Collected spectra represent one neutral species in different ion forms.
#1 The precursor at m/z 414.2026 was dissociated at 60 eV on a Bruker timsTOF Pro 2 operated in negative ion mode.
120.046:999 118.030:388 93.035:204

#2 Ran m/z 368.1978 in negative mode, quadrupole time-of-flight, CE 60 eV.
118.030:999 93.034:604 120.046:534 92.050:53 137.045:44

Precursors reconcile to 369.2044 from 414.2026 as [M+HCOO]-; 369.2051 from 368.1978 as [M-H]-.
{"formula": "C21H27N3O3", "fragments": "from the [M+HCOO]- precursor, 120.046 C7H6NO-, 118.030 C7H4NO-, 93.035 C6H5O-", "smiles": "Cc1noc(C)c1CC(=O)NC1CC2(CCN(C)CC2)Oc2ccccc21"}
